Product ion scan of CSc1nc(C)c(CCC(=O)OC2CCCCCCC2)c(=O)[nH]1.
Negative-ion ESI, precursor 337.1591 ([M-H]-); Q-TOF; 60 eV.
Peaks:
strong (>30%): 167.0281 178.9916 181.0435 194.0155 135.0564 153.0122
medium (5-30%): 183.0586 161.0354 137.0719 209.0385 168.0358 166.0204
